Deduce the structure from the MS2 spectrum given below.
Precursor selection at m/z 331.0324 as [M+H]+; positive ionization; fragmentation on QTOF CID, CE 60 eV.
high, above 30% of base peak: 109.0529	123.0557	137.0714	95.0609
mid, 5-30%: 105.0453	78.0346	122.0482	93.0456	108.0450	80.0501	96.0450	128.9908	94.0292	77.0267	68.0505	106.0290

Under [M+H]+, neutral M equals 331.0324 - 1.0073 = 330.0251 Da.
Candidates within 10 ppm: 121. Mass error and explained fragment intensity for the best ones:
C11H11N2O8P -0.5 ppm, 100%
C12H11ClN2O7 -1.1 ppm, 100%
C13H12ClFN2O3S +3.0 ppm, 100%
Fragment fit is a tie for C13H12ClFN2O3S and C11H11N2O8P. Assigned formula C13H12ClFN2O3S (+3.0 ppm, RDBE 8).
Formulas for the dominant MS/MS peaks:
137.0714 C7H9N2O+, loss of C6H4ClFO2S
128.9908 C6H3ClF+, loss of C7H10N2O3S
123.0557 C6H7N2O+, loss of C7H6ClFO2S
106.0290 C6H4NO+, loss of C7H9ClFNO2S
95.0609 C5H7N2+, loss of C8H6ClFO3S
94.0292 C5H4NO+, loss of C8H9ClFNO2S
68.0505 C4H6N+, loss of C9H7ClFNO3S
Each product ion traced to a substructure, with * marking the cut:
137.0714 *NCc1ccc(OC)nc1
128.9908 *c1ccc(F)cc1Cl
123.0557 *NCc1ccc(O*)nc1
106.0290 *c1ccc(OC)nc1
The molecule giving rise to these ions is COc1ccc(CNS(=O)(=O)c2ccc(F)cc2Cl)cn1 (C13H12ClFN2O3S).
